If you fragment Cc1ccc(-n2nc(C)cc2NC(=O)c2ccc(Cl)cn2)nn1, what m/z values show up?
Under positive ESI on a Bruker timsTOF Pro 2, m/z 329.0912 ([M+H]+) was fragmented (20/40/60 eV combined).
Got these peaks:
strong (>30%): 111.996 [C5H3ClN+] 219.044 [C10H8ClN4+] 329.092 [C15H14ClN6O+]
medium (5-30%): 76.019 [C5H2N+] 139.990 [C6H3ClNO+] 216.089 [C10H10N5O+] 311.081 [C15H12ClN6+]
weak (<5%): 130.006 173.083 [C9H9N4+]
